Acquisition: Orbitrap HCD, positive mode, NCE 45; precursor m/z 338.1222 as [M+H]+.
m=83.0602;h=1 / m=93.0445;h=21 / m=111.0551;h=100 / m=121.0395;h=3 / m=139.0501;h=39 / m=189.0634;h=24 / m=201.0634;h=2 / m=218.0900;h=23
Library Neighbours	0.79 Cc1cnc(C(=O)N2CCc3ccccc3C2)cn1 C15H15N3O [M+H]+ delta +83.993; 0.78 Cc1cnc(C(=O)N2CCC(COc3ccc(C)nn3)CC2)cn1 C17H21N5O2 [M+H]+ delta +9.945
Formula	C15H14F3N5O
Groups	amide, pyridine, pyrrolidine, pyrimidine, trifluoromethyl
Smiles	Nc1cccnc1C(=O)N1CCC(c2nccc(C(F)(F)F)n2)C1
